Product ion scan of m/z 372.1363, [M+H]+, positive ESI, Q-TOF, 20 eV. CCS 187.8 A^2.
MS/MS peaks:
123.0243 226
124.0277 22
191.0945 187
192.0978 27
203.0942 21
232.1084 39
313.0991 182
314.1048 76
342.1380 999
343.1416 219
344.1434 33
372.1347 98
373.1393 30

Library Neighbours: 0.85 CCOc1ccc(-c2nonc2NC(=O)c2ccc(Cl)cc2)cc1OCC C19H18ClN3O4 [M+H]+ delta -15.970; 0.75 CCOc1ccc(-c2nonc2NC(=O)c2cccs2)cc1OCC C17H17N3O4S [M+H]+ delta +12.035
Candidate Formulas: C19H18FN3O4 (+2.4 ppm), C16H31Cl2NS2 (+4.1 ppm), C18H26ClNO3S (-8.5 ppm); 95 CHNOPSFCl formulas within 10 ppm
Formula: C19H18FN3O4
Groups: amide; benzene ring; aryl fluoride
Smiles: CCOc1ccc(-c2nonc2NC(=O)c2ccccc2F)cc1OCC
